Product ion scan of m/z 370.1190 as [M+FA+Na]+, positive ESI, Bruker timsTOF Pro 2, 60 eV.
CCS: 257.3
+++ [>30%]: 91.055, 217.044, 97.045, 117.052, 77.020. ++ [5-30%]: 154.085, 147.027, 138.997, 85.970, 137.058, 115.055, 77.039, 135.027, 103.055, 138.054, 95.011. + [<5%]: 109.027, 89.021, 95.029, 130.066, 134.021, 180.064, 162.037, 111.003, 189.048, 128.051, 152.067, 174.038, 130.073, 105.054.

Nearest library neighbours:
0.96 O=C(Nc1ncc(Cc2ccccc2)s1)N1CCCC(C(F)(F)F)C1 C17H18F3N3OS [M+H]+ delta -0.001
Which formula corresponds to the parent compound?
C16H16FN3O2
Precursor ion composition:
C17H18FN3NaO4+
Propose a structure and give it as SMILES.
c1(C(=O)N2CCc3ccc(F)cc3C2C)cc(C(N)=O)c[nH]1
